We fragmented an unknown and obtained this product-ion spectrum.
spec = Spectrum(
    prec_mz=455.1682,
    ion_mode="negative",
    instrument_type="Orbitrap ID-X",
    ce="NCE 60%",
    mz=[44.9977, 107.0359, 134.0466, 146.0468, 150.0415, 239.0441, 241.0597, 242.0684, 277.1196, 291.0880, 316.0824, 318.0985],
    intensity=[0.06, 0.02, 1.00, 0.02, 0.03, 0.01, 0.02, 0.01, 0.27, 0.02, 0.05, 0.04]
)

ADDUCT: [M+HCOO]-
FORMULA: C20H22N6O4
SMILES: n1(C2OC(CO)C(O)C2O)cnc2c(NCCc3c[nH]c4ccccc34)ncnc21
NAME: A2AR-agonist-1
